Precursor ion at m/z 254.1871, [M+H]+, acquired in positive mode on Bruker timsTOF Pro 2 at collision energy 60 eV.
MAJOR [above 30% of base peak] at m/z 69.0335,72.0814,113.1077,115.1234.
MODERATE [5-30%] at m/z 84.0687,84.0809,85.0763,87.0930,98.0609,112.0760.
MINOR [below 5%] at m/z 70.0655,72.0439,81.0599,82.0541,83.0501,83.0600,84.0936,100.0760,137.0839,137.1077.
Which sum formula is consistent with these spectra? C13H23N3O2. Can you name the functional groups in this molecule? amide; lactam; tertiary amine; piperazine. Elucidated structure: CCN1CCN(C(=O)C2CC(C)CC(=O)N2)CC1.
